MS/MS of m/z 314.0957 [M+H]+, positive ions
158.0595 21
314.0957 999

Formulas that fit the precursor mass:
C16H15N3O2S (-0.2 ppm), C8H16F5N3O2S (+0.3 ppm), C24H11N (-2.3 ppm), C10H21Cl2N5S (-3.3 ppm); 26 CHNOPSFCl formulas within 5 ppm
What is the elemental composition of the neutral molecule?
C16H15N3O2S
Structure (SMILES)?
Cc1nc(C)c(C(=O)NCc2ccc(-c3ccco3)nc2)s1
Instrument:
Orbitrap ID-X
Collision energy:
NCE 20
